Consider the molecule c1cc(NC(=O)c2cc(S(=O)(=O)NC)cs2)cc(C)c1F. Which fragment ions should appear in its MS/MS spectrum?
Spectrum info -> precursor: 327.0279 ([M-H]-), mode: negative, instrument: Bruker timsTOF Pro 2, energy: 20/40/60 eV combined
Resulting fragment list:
82.994 ... 11, 91.980 ... 14, 93.996 ... 5, 175.984 ... 100
CCS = 180.5
